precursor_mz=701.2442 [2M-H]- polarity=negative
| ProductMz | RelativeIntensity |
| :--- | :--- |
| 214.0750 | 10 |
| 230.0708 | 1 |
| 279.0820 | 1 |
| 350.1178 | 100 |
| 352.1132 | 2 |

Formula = C16H21N3O4S
Instrument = Bruker timsTOF Pro 2
Collision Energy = 20/40/60 eV combined
Ccs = 249.0
